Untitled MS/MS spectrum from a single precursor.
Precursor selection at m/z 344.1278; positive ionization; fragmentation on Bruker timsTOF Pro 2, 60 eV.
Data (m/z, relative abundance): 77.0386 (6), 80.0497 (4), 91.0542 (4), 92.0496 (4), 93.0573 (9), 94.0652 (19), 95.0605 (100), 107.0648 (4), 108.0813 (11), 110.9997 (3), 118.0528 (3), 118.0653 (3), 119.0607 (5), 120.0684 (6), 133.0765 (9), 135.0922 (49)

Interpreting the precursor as [M+H]+ gives M = 344.1278 - 1.0073, i.e. 343.1205 Da.
Taking C17H18ClN5O from the 69 candidates at 10 ppm (+1.6 ppm error, RDBE 11).
Breaking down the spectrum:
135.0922 C8H11N2+, loss of C9H8ClN3O
108.0813 C7H10N+, loss of C10H9ClN4O
95.0605 C5H7N2+, loss of C12H12ClN3O
94.0652 C6H8N+, loss of C11H11ClN4O
93.0573 C6H7N+, loss of C11H12ClN4O
Annotated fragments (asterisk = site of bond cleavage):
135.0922 *CCCC(*)c1cnn(C)c1
95.0605 *C(*)c1cnn(C)c1
Everything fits Cn1cc(C2CCCN2Cc2nc(-c3ccccc3Cl)no2)cn1, a C17H18ClN5O molecule.
